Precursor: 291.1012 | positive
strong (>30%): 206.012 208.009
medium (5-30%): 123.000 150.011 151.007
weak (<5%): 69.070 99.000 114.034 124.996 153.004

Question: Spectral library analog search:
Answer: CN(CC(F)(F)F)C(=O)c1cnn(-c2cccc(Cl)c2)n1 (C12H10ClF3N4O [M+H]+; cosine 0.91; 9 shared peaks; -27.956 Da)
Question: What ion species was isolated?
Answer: [M+H]+
Question: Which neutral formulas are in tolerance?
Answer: C14H15ClN4O (+1.7 ppm), C7H17F2N4O4P (-5.6 ppm), C10H21F2O3PS (+7.6 ppm); 51 CHNOPSFCl formulas within 10 ppm
Question: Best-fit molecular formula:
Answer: C14H15ClN4O
Question: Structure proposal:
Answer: CC1(NC(=O)c2cnn(-c3ccc(Cl)cc3)n2)CCC1
Question: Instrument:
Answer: Bruker timsTOF Pro 2
Question: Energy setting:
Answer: 40 eV
Question: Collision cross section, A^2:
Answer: 171.8
